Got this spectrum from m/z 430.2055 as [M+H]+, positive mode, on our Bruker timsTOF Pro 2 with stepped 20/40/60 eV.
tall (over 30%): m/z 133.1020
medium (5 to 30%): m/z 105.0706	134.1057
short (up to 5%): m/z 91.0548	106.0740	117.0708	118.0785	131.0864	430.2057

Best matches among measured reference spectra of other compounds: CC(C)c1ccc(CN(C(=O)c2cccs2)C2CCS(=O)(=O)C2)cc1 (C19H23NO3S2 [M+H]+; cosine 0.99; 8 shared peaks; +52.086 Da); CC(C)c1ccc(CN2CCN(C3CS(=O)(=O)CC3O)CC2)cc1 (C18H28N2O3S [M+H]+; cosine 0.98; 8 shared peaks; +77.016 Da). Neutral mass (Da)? 429.1974. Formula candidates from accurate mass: C13H28FN7O8 (-0.3 ppm), C18H30F3NO7 (+1.8 ppm), C24H31NO4S (+2.0 ppm), C20H30F2N3O3P (-2.5 ppm); 108 CHNOPSFCl formulas within 10 ppm. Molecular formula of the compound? C24H31NO4S. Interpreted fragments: 133.1020 C10H13+, 105.0706 C8H9+, 91.0548 C7H7+. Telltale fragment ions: 91.0548 = benzyl/tropylium. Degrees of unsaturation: 10. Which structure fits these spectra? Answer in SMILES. c1cc(C)c(OCC(=O)N(Cc2ccc(C(C)C)cc2)C2CCS(=O)(=O)C2)c(C)c1.
